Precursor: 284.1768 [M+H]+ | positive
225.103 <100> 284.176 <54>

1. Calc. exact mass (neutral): 283.1685
2. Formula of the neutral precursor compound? C17H21N3O
3. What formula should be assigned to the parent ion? C17H22N3O+
4. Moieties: urea; benzene ring; pyridine
5. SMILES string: CCN(C)C(=O)NC(C)c1ccc(-c2ccncc2)cc1
6. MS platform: Bruker timsTOF Pro 2
7. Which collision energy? 20 eV
